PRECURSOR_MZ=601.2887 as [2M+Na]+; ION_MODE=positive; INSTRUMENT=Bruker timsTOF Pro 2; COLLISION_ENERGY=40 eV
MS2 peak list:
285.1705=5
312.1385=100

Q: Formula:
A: C14H21F2NO3
Q: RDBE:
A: 4
Q: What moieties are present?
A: amide, alcohol, piperidine
Q: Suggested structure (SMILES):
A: O=C(N1CCC2OCCC2C1)C(F)(F)C1(O)CCCC1
